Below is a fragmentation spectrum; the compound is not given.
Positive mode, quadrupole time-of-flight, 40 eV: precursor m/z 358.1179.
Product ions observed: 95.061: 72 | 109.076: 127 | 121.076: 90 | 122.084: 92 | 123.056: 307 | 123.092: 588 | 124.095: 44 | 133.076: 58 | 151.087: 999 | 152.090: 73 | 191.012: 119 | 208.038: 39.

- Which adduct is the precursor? [M+H]+
- Proposed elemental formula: C16H15F4N3O2
- Identify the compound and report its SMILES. Cc1c[nH]c(C2(NC(=O)c3cc(C(F)(F)F)ccc3F)CCOC2)n1
